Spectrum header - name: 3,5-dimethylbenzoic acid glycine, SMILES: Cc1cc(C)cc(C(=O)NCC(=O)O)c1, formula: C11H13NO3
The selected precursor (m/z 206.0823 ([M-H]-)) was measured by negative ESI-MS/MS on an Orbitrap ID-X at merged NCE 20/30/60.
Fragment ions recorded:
162.0922 (100.0) 206.0820 (78.1) 105.0708 (19.5) 160.0765 (6.4)
